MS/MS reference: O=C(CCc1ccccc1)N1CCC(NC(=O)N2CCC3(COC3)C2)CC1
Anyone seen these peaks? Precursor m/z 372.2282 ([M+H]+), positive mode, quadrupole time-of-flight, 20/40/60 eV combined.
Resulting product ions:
m/z 84.0812; I 30; id C5H10N+
m/z 91.0547; I 13; id C7H7+
m/z 105.0707; I 47; id C8H9+
m/z 114.0924; I 95; id C6H12NO+
m/z 127.0875; I 64; id C6H11N2O+
m/z 215.1554; I 14; id C14H19N2+
m/z 259.1448; I 76; id C15H19N2O2+
m/z 372.2292; I 100; id C21H30N3O3+
